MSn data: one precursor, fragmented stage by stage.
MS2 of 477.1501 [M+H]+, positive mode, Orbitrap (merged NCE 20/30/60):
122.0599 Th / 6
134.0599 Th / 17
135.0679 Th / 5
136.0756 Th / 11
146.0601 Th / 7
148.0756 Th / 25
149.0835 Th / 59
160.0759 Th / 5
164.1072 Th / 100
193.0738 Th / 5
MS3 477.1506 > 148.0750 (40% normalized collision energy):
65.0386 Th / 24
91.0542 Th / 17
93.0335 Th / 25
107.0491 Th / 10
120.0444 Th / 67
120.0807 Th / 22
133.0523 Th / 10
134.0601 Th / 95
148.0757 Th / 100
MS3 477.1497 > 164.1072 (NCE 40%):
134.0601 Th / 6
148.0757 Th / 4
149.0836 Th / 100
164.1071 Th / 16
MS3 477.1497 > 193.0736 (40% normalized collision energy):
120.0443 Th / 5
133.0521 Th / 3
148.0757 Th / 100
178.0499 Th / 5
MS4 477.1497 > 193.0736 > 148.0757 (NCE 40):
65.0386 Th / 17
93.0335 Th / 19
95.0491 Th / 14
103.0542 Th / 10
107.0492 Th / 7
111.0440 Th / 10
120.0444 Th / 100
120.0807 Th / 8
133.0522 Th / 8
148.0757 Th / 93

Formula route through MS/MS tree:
C22H25N2O10+ -(C13H15NO9)-> C9H10NO+
C22H25N2O10+ -(C12H11NO9)-> C10H14NO+
C22H25N2O10+ -(C12H14NO7)-> C10H11NO3+ -(CHO2)-> C9H10NO+
FORMULA: C22H24N2O10
CLASS: Organic acids and derivatives > Carboxylic acids and derivatives > Tetracarboxylic acids and derivatives
SMILES: O=C(O)CN(CC(=O)O)c1ccccc1OCCOc1ccccc1N(CC(=O)O)CC(=O)O
NAME: BAPTA
